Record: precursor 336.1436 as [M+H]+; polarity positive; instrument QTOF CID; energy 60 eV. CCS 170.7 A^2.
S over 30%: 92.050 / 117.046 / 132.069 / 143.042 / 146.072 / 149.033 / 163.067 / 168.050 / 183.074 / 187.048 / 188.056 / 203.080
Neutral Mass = 335.1358
Precursor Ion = C16H17F3N5+
Fragments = 188.056 C8H7F3N2+; 187.048 C8H6F3N2+; 183.074 C9H9F2N2+; 163.067 C9H8FN2+; 149.033 C5H4F3N2+; 143.042 C6H5F2N2+; 117.046 C7H5N2+; 92.050 C6H6N+
Formula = C16H16F3N5
Rdbe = 10
Groups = aniline nitrogen, nitrile, pyridine, piperidine, imidazole, trifluoromethyl
Smiles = Cc1ccnc(N2CCCC(c3ncc(C(F)(F)F)[nH]3)C2)c1C#N
